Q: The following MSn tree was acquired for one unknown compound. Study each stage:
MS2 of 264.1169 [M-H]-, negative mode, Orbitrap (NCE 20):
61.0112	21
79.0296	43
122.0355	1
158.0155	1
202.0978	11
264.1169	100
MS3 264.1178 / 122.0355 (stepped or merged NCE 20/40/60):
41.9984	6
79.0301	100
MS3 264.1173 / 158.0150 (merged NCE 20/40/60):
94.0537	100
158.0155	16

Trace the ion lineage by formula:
C13H18N3OS-, minus C8H14S gives C5H4N3O-
formula: C13H19N3OS
smiles: CCSC1CCCC(NC(=O)c2cncnc2)C1
